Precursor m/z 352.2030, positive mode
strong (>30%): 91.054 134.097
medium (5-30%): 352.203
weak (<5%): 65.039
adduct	[M+H]+
candidate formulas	C14H25N9S (+1.0 ppm), C20H30ClNO2 (-2.2 ppm), C21H25N3O2 (+3.0 ppm), C13H30ClN7S (-4.2 ppm), C18H29N3O2S (-6.6 ppm); 32 CHNOPSFCl formulas within 10 ppm
formula	C21H25N3O2
groups	amide, lactam, tertiary amine, benzene ring
name	3-[benzyl(methyl)amino]-N-[4-(2-oxopyrrolidin-1-yl)phenyl]propanamide
smiles	CN(CCC(=O)Nc1ccc(N2CCCC2=O)cc1)Cc1ccccc1
instrument	Bruker timsTOF Pro 2
collision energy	stepped 20/40/60 eV
ccs	195.9
